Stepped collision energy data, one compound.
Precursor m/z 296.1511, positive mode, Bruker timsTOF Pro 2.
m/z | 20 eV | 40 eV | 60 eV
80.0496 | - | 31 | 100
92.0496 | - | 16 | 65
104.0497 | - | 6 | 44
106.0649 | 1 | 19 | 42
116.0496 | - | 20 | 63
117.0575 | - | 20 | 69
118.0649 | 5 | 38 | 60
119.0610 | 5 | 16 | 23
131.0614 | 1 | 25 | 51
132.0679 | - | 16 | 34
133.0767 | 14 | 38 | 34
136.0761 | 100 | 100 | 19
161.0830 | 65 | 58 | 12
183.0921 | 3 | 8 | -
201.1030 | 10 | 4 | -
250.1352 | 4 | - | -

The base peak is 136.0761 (C8H10NO+) when the collision energy is low and 80.0496 (C5H6N+) when it is high.
{"adduct": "[M+H]+", "fragments": "161.0830 C8H9N4+; 136.0761 C8H10NO+; 133.0767 C8H9N2+; 132.0679 C8H8N2+; 131.0614 C8H7N2+; 118.0649 C8H8N+; 117.0575 C8H7N+; 116.0496 C8H6N+", "formula": "C16H17N5O", "smiles": "c1cccc(NC(=O)CCCn2cccc2)c1-n1ccnn1"}
